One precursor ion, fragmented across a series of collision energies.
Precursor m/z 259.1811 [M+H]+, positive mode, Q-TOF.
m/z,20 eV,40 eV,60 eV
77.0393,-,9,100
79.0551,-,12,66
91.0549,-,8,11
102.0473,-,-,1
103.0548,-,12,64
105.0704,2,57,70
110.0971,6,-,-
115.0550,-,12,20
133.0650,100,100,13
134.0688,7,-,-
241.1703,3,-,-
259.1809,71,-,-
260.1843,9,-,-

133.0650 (C9H9O+) is most intense at low collision energy but is overtaken by 77.0393 (C6H5+) at high collision energy.
FRAGMENTS	133.0650 C9H9O+, 115.0550 C9H7+, 105.0704 C8H9+, 103.0548 C8H7+, 91.0549 C7H7+, 79.0551 C6H7+, 77.0393 C6H5+
FORMULA	C16H22N2O
SMILES	c1ccc(CC)c(C(=O)N2CC3CCC(N)C3C2)c1
